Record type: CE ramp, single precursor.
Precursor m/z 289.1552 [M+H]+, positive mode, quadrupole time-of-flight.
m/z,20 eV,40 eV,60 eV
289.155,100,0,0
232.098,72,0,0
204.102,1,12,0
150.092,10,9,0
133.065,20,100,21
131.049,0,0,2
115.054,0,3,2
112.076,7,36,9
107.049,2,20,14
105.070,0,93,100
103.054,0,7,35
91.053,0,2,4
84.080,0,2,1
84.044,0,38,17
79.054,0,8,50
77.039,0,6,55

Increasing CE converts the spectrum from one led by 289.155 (C16H21N2O3+) to one led by 105.070 (C8H9+).
Question: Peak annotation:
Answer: 232.098 C13H14NO3+, 204.102 C12H14NO2+, 150.092 C9H12NO+, 133.065 C9H9O+, 112.076 C6H10NO+, 107.049 C7H7O+, 105.070 C8H9+, 103.054 C8H7+
Question: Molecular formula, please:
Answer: C16H20N2O3
Question: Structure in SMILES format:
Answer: CCN1CC(C(=O)NC2COc3ccccc3C2)CC1=O
